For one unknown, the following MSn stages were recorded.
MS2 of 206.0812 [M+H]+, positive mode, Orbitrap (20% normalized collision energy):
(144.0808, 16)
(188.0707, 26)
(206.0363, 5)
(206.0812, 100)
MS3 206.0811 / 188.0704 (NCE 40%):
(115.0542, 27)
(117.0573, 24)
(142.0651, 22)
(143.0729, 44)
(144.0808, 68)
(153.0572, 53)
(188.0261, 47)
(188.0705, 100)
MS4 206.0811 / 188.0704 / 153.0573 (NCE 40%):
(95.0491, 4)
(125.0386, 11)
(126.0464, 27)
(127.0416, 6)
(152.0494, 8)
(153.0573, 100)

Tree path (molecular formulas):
C11H12NO3+, minus H2O gives C11H10NO2+, minus H3O2 gives C11H7N+
Which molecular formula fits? C11H11NO3. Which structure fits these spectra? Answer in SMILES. O=C1CCCc2cc(C(=O)O)ccc2N1.
